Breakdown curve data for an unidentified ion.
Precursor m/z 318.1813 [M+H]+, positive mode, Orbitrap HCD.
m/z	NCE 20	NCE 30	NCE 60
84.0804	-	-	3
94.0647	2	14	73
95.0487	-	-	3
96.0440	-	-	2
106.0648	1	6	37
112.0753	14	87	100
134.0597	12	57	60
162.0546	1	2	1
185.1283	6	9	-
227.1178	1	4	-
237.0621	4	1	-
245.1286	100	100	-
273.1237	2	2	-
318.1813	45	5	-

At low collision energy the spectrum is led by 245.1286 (C14H17N2O2+); at high energy, 112.0753 (C6H10NO+) takes over.
FRAGMENTS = 245.1286 C14H17N2O2+, 134.0597 C8H8NO+, 112.0753 C6H10NO+, 106.0648 C7H8N+, 94.0647 C6H8N+
FORMULA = C17H23N3O3
SMILES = CN(C)C(=O)C1CC2OCCC2N1C(=O)CCc1cccnc1
NAME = (3aS,6aS)-N,N-dimethyl-4-[3-(pyridin-3-yl)propanoyl]-hexahydro-2H-furo[3,2-b]pyrrole-5-carboxamide
